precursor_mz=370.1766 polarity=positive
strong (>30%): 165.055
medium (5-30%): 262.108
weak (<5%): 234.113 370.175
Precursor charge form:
[M+H]+
What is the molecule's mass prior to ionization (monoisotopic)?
369.1689
Proposed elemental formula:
C20H23N3O4
Which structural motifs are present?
amide; methoxy; benzene ring; pyridine; pyrrolidine
SMILES:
COc1ccc(C(=O)N2CCCC2C(=O)NCc2cccnc2)c(OC)c1
MS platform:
Bruker timsTOF Pro 2
Which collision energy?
20 eV
CCS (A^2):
186.9
